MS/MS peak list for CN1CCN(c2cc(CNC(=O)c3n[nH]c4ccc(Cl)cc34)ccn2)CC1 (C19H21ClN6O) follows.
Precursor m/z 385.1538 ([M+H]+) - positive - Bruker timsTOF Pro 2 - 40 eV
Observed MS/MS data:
    354.112/6 = C18H17ClN5O+
    328.096/71 = C16H15ClN5O+
    179.001/10 = C8H4ClN2O+
    176.119/6 = C10H14N3+
    176.082/26 = C9H10N3O+
    150.103/100 = C8H12N3+
    149.095/6
    121.076/9 = C7H9N2+
Ion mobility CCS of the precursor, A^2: 198.4
